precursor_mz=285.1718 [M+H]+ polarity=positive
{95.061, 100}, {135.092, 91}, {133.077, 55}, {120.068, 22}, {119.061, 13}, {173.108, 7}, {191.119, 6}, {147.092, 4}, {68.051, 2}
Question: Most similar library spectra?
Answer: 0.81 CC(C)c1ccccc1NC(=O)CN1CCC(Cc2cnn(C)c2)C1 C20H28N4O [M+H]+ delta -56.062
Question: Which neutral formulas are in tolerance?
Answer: C8H22ClFN8 (+1.8 ppm), C16H20N4O (+2.9 ppm), C16H28S2 (+4.5 ppm), C13H26F2O2S (+8.3 ppm); 16 CHNOPSFCl formulas within 10 ppm
Question: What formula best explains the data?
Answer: C16H20N4O
Question: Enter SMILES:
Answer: Cc1c[nH]nc1CN1CC(C)C(=O)N(C)c2ccccc21
Question: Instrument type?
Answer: Bruker timsTOF Pro 2
Question: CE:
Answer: 40 eV
Question: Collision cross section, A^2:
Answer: 166.3
